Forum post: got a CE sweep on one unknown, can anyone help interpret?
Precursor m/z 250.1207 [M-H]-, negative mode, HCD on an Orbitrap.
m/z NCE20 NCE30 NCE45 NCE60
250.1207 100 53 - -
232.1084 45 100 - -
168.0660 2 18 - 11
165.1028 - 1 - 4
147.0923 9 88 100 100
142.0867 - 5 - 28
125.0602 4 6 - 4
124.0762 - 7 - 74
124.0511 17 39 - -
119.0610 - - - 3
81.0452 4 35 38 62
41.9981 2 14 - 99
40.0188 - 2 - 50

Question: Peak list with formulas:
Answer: 232.1084 C12H14N3O2-, 168.0660 C8H10NO3-, 142.0867 C7H12NO2-, 124.0762 C7H10NO-, 124.0511 C5H6N3O-, 81.0452 C4H5N2-, 41.9981 CNO-, 40.0188 C2H2N-
Question: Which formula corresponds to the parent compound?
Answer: C12H17N3O3
Question: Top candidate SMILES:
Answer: Cc1cc(C(=O)NC2CCC(C(=O)O)CC2)n[nH]1
